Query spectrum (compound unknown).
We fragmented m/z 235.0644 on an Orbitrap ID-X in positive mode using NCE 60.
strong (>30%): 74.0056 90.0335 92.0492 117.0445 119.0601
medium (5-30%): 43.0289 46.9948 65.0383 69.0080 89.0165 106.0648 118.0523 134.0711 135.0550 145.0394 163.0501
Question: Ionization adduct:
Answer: [M+H]+
Question: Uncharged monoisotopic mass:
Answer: 234.0575
Question: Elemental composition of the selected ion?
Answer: C10H11N4OS+
Question: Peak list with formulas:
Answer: 92.0492 C6H6N+; 90.0335 C6H4N+; 46.9948 CH3S+
Question: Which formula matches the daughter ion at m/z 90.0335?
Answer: C6H4N+
Question: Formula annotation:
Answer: C10H10N4OS
Question: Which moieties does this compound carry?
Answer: aniline nitrogen, thioether, benzene ring
Question: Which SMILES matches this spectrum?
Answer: CSc1nc(=O)c(-c2ccccc2N)n[nH]1
